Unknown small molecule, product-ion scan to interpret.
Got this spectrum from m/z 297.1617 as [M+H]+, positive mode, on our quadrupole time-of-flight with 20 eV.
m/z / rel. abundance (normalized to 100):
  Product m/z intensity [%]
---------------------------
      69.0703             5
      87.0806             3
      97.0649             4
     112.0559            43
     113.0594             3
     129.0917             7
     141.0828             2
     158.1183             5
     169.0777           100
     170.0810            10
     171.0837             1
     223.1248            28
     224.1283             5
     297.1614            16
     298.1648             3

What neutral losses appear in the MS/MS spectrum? C3H6O2 (C3H6O2 (methyl acetate or propionic acid)) to 223.1248. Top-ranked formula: C15H21FN2O3. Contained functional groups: ester; amide; methoxy; secondary amine; benzene ring; aryl fluoride. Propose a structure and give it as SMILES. CCC(C)(CC(=O)OC)NCC(=O)Nc1ccccc1F.
